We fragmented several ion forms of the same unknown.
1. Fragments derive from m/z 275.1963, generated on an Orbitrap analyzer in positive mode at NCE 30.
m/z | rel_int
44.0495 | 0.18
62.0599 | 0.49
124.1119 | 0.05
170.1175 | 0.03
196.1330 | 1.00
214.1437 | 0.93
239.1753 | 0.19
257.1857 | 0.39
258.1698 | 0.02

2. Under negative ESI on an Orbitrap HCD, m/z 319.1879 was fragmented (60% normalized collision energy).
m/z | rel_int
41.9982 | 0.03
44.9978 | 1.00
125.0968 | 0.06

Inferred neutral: 274.1890 from 275.1963 as [M+H]+, 274.1897 from 319.1879 as [M+HCOO]-
- What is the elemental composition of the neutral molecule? C13H26N2O4
- List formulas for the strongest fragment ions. from the [M+H]+ precursor, 257.1857 C13H25N2O3+; 239.1753 C13H23N2O2+; 214.1437 C11H20NO3+; 196.1330 C11H18NO2+; 62.0599 C2H8NO+
- Which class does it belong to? Organic nitrogen compounds > Organonitrogen compounds > Amines
- Best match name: Adelmidrol
- Assigned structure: O=C(CCCCCCCC(=O)NCCO)NCCO
